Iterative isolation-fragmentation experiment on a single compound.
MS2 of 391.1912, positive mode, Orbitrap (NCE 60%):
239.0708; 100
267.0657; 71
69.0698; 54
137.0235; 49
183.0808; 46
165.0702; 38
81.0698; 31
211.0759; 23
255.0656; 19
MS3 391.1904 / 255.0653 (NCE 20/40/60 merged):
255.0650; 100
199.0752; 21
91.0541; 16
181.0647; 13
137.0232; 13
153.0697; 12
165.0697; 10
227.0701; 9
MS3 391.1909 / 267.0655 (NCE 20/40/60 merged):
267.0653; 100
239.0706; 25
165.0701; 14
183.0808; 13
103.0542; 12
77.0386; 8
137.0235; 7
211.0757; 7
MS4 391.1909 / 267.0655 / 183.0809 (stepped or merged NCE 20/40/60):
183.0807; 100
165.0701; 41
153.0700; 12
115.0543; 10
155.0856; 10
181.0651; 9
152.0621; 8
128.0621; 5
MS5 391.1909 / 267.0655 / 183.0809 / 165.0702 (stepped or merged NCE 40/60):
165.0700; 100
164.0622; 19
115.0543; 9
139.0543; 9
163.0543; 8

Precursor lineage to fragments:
C25H27O4+, minus C10H16 gives C15H11O4+
C25H27O4+, minus C9H16 gives C16H11O4+
Question: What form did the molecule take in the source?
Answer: [M+H]+
Question: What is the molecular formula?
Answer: C25H26O4
Question: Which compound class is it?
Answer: Isoflavonoids / Isoflav-2-enes
Question: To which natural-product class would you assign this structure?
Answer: Shikimates and Phenylpropanoids; Isoflavonoids; Isoflavones
Question: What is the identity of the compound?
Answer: Corylifol A
Question: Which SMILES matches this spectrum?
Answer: CC(C)=CCCC(C)=CCc1cc(-c2coc3cc(O)ccc3c2=O)ccc1O
